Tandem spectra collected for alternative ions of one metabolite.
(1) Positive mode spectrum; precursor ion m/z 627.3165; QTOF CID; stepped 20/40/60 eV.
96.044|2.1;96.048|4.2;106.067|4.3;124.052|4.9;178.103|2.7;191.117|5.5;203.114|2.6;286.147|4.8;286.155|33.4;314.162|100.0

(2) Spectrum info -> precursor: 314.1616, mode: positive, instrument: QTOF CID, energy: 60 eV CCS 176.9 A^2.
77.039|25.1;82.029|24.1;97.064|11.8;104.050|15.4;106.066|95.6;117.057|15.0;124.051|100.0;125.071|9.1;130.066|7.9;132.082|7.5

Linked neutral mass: 313.1546 from 627.3165 as [2M+H]+; 313.1543 from 314.1616 as [M+H]+
Give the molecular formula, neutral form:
C16H19N5O2
MS2 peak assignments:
from the [M+H]+ precursor, 124.051 C5H6N3O+; 106.066 C7H8N+; 104.050 C7H6N+; 82.029 C4H4NO+; 77.039 C6H5+
Inferred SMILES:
CN(C(=O)Cc1cnnn1C)C1CCN(c2ccccc2)C1=O
Exam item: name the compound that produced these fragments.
N-methyl-2-(1-methyl-1H-1,2,3-triazol-5-yl)-N-(2-oxo-1-phenylpyrrolidin-3-yl)acetamide
